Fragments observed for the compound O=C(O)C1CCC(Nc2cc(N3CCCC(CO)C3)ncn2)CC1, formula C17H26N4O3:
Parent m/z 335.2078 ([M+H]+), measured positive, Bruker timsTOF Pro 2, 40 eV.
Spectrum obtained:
# M/Z,Abund
81.070,92
137.083,31
191.130,35
209.140,999
317.198,86
335.209,381
Collision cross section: 183.9
